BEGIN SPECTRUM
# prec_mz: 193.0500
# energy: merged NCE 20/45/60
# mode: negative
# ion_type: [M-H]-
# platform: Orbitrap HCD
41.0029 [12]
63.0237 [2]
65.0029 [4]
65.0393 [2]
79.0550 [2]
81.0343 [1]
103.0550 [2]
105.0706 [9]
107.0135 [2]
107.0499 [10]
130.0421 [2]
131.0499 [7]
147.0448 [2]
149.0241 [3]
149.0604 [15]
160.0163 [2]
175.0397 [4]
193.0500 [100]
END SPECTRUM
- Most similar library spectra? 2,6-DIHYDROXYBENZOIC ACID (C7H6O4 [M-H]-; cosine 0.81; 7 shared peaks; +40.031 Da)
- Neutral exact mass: 194.0579
- Formulas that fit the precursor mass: C5H11ClN4O2 (+1.1 ppm), C10H10O4 (-3.3 ppm), C11H11FS (+3.7 ppm); 4 CHNOPSFCl formulas within 5 ppm
- Which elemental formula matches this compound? C10H10O4
- Top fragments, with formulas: 149.0604 C9H9O2-; 131.0499 C9H7O-; 107.0499 C7H7O-; 105.0706 C8H9-; 41.0029 C2HO-
- Neutral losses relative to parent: CO2 (carbon dioxide) to 149.0604
- Note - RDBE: 6
- How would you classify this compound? Benzenoids > Benzene and substituted derivatives > Benzoic acids and derivatives
- Structural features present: lactone, phenol, benzene ring
- Resolved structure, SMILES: CC1Cc2cc(O)cc(O)c2C(=O)O1
- Identify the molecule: 6-Hydroxymellein
